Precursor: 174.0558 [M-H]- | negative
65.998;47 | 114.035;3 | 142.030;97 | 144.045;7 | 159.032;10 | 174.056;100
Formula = C10H9NO2
Groups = ester, methoxy, benzene ring, indole
Smiles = COC(=O)c1c[nH]c2ccccc12
Name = Methyl indole-3-carboxylate
Reported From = Aristolochia kaempferi, Aristolochia cucurbitifolia
Instrument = Orbitrap ID-X, MSn scans merged into one pseudo-MS2
Collision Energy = stepped or merged NCE 20/40/45/60
